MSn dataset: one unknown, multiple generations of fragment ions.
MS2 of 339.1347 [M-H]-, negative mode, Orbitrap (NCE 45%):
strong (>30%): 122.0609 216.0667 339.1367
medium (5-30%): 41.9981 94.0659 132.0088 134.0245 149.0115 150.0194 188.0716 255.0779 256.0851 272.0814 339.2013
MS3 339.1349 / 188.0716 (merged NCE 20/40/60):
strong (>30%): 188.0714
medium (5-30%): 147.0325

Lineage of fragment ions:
C19H19N2O4-, minus C8H9NO2 gives C11H10NO2-
FORMULA: C19H20N2O4
SMILES: CCc1cc(C(=O)Nc2ccc3c(c2)OC2(CCCC2)O3)cc(=O)[nH]1
